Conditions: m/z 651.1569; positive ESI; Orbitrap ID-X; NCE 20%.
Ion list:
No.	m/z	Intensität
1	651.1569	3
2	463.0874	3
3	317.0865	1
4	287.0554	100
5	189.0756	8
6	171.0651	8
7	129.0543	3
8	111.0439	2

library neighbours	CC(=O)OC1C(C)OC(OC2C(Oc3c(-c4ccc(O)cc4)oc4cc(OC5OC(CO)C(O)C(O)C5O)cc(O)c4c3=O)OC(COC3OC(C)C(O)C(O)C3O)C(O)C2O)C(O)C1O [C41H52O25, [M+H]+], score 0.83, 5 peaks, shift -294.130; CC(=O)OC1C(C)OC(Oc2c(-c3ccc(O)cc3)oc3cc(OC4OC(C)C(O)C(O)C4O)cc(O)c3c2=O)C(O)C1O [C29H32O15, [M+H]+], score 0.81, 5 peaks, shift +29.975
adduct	[M+H]+
formula	C29H30O17
fragments	287.0554 C15H11O6+; 189.0756 C8H13O5+; 171.0651 C8H11O4+
class	Phenylpropanoids and polyketides > Flavonoids > Flavonoid glycosides
smiles	CC(=O)OC1C(O)C(C)OC(OC2C(Oc3cc(O)c4c(=O)cc(-c5ccc(O)c(O)c5)oc4c3)OC(C(=O)O)C(O)C2O)C1O
